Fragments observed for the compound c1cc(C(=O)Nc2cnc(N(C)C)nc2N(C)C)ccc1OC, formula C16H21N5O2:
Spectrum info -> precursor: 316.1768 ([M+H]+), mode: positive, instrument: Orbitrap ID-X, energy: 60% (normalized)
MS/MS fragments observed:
mz: [135.0442,125.0598,77.0386,95.0491,152.1059,153.1132,92.0257,107.0494]
intensity: [999,71,62,50,27,23,22,20]
ion: ["C8H7O2+",null,"C6H5+","C6H7O+",null,"C7H13N4+","C6H4O+","C7H7O+"]
